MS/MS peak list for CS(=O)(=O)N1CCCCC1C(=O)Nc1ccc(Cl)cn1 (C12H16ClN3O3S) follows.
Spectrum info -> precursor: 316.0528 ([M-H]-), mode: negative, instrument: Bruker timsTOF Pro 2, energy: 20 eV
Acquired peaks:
S [> 30 %]: 188.0388 [C7H10NO3S-],238.0749 [C11H13ClN3O-],316.0537 [C12H15ClN3O3S-]. M [5–30 %]: 124.0766,127.0072 [C5H4ClN2-].
CCS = 169.3
